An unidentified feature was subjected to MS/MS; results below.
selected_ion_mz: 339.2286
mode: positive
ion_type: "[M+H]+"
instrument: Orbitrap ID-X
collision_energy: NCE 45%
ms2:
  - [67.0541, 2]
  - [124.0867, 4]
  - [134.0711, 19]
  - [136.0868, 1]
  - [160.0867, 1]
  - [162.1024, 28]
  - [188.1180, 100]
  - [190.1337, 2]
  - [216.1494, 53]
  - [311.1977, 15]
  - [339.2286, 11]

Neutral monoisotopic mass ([M+H]+): 339.2286 - 1.0073 = 338.2213 Da
11 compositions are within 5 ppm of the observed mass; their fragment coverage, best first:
C19H26N6 -1.7 ppm, 100%
C21H29F3 -2.4 ppm, 7%
C16H35O5P -2.6 ppm, 7%
In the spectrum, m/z 188.1180 is attributed to C11H14N3+ from C19H26N6, which C21H29F3 cannot reproduce.
The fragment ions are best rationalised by C19H26N6 (delta -1.7 ppm, RDBE 10).
Assigned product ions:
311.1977 C17H23N6+, loss of ethylene (C2H4)
216.1494 C13H18N3+, loss of C6H9N3
188.1180 C11H14N3+, loss of C8H13N3
162.1024 C9H12N3+, loss of C10H15N3
134.0711 C7H8N3+, loss of C12H19N3
124.0867 C6H10N3+, loss of C13H17N3
Result: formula C19H26N6, SMILES Cc1cnc(N(C)C2CCCN(c3cc(C4CCC4)ncn3)C2)nc1
